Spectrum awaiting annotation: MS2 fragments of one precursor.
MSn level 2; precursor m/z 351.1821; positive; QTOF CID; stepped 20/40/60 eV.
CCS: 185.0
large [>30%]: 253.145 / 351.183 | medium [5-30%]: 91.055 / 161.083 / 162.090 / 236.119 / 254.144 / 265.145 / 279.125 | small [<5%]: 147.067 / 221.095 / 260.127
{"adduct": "[M+H]+", "neutral_mass": "350.1743", "fragments": "253.145 C15H17N4+, 236.119 C15H14N3+, 91.055 C7H7+", "formula": "C20H22N4O2", "smiles": "Cc1c(C)n(Cc2ccccc2)c2ncnc(NC(=O)C3CCOC3)c12"}
